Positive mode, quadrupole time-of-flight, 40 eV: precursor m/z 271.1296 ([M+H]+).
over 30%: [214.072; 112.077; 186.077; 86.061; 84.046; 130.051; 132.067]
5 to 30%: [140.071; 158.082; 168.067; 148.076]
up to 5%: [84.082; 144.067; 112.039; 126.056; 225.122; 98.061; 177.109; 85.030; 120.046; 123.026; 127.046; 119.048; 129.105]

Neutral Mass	270.1216
Precursor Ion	C12H19N2O5+
Formula	C12H18N2O5
Groups	carboxylic acid, amide, lactam, morpholine
Smiles	OC(=O)C1CN(C(=O)C2CC(=O)N(CC)C2)CCO1
